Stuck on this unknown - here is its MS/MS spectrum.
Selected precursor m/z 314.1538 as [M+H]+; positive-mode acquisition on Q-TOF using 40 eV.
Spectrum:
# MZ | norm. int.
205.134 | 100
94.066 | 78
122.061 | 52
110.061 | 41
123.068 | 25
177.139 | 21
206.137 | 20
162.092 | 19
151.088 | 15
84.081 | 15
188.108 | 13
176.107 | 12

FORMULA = C14H23N3O3S
SMILES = CCS(=O)(=O)NC1CCCN(Cc2ccn(C)c(=O)c2)C1
